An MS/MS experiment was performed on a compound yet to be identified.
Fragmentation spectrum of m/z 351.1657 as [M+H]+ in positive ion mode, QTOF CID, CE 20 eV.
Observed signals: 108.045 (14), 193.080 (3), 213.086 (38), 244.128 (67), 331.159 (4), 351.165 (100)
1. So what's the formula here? C17H23FN4OS
2. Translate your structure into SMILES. Cc1nc(CN2CC(F)CC2CN(C)C(=O)c2cc[nH]c2C)cs1
